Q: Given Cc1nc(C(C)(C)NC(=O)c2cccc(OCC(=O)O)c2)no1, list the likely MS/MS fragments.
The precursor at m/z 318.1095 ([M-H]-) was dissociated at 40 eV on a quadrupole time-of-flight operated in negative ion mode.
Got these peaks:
s (above 30% of base peak): 83.026 [C3H3N2O-], 176.072 [C10H10NO2-]. m (5-30%): 93.035 [C6H5O-], 135.045 [C8H7O2-]. w (below 5%): 118.030 [C7H4NO-], 160.040 [C9H6NO2-], 161.034, 161.039, 161.048, 218.092 [C11H12N3O2-].
